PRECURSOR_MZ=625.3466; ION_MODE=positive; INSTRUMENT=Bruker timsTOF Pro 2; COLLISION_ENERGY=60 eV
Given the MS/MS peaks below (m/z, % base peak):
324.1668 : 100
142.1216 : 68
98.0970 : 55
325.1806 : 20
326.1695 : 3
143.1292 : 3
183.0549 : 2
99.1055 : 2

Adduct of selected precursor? [2M+Na]+
What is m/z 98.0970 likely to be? C6H12N+
Formula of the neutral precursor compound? C17H23N3O2
From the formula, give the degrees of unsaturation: 8
Compound: 2-{1-[(5-benzyl-1,3,4-oxadiazol-2-yl)methyl]piperidin-2-yl}ethan-1-ol
Structure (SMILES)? OCCC1CCCCN1Cc1nnc(Cc2ccccc2)o1
